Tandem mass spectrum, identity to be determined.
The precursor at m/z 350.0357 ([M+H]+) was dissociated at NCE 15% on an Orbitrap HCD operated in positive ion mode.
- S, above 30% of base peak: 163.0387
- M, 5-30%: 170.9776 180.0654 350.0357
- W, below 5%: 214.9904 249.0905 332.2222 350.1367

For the [M+H]+ case the neutral comes to 350.0357 - 1.0073 = 349.0284 Da.
Formula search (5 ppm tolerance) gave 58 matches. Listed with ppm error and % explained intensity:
C14H14Cl2FNO4 +0.1 ppm, 98%
C11H11NO12 +0.9 ppm, 98%
C15H12ClN3O3S -1.0 ppm, 99%
C10H13Cl2N7OS +1.4 ppm, 99%
C8H15Cl2FN5O3P +3.0 ppm, 99%
Fragment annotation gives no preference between C15H12ClN3O3S and C10H13Cl2N7OS; C15H12ClN3O3S is the formula (-1.0 ppm, RDBE 11).
The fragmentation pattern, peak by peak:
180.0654 C9H10NO3+, loss of C6H3ClN2S
170.9776 C6H4ClN2S+, loss of C9H9NO3
163.0387 C9H7O3+, loss of C6H6ClN3S
Assign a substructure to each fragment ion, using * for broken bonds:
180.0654 *NC(=O)c1ccc2c(c1)OCCO2
170.9776 *C(=S)Nc1ccc(Cl)cn1
163.0387 *C(=O)c1ccc2c(c1)OCCO2
All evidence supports C15H12ClN3O3S with the connectivity c1cc(C(=O)NC(=S)Nc2ccc(Cl)cn2)cc2c1OCCO2.
